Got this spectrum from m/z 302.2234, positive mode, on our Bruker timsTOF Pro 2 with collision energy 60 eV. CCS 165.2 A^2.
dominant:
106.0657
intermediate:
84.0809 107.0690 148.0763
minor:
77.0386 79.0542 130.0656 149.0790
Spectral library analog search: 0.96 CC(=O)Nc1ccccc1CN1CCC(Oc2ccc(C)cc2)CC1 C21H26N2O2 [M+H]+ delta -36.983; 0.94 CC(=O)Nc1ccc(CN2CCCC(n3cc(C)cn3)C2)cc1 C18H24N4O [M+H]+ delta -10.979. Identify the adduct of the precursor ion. [M+H]+. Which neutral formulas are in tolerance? C15H28FN3O2 (-1.4 ppm), C18H27N3O (+2.4 ppm), C16H32NO2P (-3.1 ppm), C8H25F2N9O (+3.7 ppm), C11H24FN9 (+7.5 ppm); 8 CHNOPSFCl formulas within 10 ppm. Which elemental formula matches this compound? C18H27N3O. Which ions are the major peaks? 148.0763 C9H10NO+; 106.0657 C7H8N+; 84.0809 C5H10N+. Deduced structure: CC(=O)Nc1ccccc1CN1CCCC1CN1CCCC1.
